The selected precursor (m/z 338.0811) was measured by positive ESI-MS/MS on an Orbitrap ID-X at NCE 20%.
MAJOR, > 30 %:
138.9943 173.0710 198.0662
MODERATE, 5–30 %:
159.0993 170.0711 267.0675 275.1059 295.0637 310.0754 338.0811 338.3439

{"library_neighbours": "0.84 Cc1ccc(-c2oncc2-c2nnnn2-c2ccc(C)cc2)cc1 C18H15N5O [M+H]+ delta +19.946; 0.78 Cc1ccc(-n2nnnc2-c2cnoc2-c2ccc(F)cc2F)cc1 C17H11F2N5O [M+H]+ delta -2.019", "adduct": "[M+H]+", "formula": "C17H12ClN5O", "fragments": "138.9943 C7H4ClO+", "rdbe": "14", "smiles": "Cc1ccc(-n2nnnc2C(C#N)C(=O)c2cccc(Cl)c2)cc1"}
